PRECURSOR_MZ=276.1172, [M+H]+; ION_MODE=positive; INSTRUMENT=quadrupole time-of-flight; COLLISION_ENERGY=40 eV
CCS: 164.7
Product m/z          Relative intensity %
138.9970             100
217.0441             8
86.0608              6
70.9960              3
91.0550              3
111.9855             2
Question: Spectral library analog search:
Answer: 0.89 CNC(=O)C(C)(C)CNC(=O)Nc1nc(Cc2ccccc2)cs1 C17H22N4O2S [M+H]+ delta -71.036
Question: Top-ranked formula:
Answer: C14H17N3OS
Question: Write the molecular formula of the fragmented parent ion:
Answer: C14H18N3OS+
Question: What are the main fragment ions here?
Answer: 217.0441 C11H9N2OS+; 138.9970 C5H3N2OS+; 86.0608 C4H8NO+
Question: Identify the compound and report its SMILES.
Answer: CCN(C)C(=O)Nc1nc(Cc2ccccc2)cs1
